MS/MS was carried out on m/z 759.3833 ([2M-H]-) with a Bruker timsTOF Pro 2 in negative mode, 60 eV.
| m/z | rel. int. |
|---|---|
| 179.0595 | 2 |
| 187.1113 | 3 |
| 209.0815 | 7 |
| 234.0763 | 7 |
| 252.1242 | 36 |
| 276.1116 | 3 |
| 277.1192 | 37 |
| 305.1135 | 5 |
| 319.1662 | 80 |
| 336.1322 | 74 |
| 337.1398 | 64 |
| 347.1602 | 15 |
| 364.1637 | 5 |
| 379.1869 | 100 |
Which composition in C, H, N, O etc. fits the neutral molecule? C19H28N2O6
Fragment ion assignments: 379.1869 C19H27N2O6-, 337.1398 C16H21N2O6-, 319.1662 C17H23N2O4-, 277.1192 C14H17N2O4-, 252.1242 C13H18NO4-
Calc. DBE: 7
Please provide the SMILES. C(C1CN(C(=O)c2ccc(OC(C)C)c(OC)c2)CCO1)N(C)CC(=O)O
What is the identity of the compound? 2-[({4-[3-methoxy-4-(propan-2-yloxy)benzoyl]morpholin-2-yl}methyl)(methyl)amino]acetic acid
